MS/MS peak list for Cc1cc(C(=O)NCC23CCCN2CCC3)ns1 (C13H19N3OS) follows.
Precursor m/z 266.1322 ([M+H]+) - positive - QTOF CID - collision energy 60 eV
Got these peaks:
m/z 79.0547 (8.0) "C6H7+"
m/z 80.0508 (8.9) "C5H6N+"
m/z 82.0660 (13.0) "C5H8N+"
m/z 96.0814 (100.0) "C6H10N+"
m/z 108.0816 (8.9) "C7H10N+"
m/z 110.0972 (59.1) "C7H12N+"
m/z 122.0972 (8.5) "C8H12N+"
m/z 124.1129 (96.3) "C8H14N+"
CCS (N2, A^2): 160.2
